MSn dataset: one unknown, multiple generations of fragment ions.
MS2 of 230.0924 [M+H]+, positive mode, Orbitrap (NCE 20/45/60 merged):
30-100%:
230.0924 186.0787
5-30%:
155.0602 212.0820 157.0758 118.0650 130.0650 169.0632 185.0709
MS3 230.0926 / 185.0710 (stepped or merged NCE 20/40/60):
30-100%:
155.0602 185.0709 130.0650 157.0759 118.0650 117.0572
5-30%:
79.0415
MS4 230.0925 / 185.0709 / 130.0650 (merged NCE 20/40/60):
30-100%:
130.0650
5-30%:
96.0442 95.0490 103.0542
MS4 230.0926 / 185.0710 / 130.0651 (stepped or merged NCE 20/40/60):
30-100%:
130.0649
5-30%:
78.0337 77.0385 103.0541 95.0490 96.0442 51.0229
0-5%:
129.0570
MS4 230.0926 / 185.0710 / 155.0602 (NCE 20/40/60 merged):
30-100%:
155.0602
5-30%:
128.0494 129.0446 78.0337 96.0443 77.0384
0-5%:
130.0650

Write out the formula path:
C12H12N3O2+, minus CH3NO gives C11H9N2O+, minus C2HNO gives C9H8N+
C12H12N3O2+, minus CH3NO gives C11H9N2O+, minus C2HNO gives C9H8N+
C12H12N3O2+, minus CH3NO gives C11H9N2O+, minus CH2O gives C10H7N2+
FORMULA	C12H11N3O2
NP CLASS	Alkaloids; Nicotinic acid alkaloids
SMILES	COc1cc(C=NO)nc(-c2ccccn2)c1
NAME	(E)-4-Methoxy(2,2'-bipyridine)-6-carboxaldehyde oxime
